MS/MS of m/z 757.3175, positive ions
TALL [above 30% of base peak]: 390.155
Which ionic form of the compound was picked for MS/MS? [2M+Na]+
Candidate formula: C19H21N5O3
Which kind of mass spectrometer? Bruker timsTOF Pro 2
Collision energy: 40 eV
Collision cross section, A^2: 261.2
